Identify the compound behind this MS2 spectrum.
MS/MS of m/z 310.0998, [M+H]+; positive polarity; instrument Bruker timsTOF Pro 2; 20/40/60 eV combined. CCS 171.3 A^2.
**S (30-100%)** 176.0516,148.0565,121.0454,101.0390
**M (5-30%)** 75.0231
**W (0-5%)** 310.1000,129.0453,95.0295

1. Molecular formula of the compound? C17H12FN3O2
2. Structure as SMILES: Cc1ccn(Cc2coc(-c3cccc(F)c3)n2)c(=O)c1C#N
3. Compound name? 1-{[2-(3-fluorophenyl)-1,3-oxazol-4-yl]methyl}-4-methyl-2-oxo-1,2-dihydropyridine-3-carbonitrile
